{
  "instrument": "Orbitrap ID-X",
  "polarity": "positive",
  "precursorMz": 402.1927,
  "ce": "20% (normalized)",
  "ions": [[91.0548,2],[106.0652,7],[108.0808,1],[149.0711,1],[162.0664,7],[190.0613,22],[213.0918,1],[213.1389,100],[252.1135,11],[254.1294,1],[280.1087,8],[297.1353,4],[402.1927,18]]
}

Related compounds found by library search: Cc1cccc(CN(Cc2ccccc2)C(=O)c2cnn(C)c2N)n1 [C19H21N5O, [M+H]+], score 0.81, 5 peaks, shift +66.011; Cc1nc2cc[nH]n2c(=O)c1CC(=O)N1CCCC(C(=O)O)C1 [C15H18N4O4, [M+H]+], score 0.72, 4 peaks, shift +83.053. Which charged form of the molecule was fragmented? [M+H]+. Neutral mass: 401.1852. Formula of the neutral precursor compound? C23H23N5O2. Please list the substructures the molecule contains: amide, benzene ring, pyridine, pyrazole, pyrimidine. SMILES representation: Cc1nc2cc[nH]n2c(=O)c1CC(=O)N(Cc1ccccc1)C(C)c1ccccn1.
